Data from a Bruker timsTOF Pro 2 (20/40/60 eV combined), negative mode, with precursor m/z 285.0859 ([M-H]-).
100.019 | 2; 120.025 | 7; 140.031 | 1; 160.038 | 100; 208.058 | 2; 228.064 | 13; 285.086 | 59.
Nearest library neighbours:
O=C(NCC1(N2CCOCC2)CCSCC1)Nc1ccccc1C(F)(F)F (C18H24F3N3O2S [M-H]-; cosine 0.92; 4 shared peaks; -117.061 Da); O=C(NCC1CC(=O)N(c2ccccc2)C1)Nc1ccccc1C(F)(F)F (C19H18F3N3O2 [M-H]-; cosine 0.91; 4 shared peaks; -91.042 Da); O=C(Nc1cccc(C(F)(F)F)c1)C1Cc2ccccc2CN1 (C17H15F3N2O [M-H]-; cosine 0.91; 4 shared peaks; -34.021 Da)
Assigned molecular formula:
C13H13F3N2O2
Structure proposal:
CNC(=O)C1(C(=O)Nc2cccc(C(F)(F)F)c2)CC1
